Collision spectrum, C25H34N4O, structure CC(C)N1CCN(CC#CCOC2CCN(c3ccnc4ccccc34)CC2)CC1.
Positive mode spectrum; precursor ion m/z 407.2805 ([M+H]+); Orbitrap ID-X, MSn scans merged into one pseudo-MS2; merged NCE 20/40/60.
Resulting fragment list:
peaks = [(86.096, 2), (98.096, 8), (102.046, 4), (128.049, 2), (129.057, 26), (130.065, 4), (140.049, 2), (155.060, 4), (156.068, 37), (157.076, 75), (169.076, 3), (171.055, 5), (171.092, 3), (183.092, 3), (211.123, 5), (217.133, 4), (227.118, 100), (267.149, 3), (281.165, 59), (407.280, 59)]
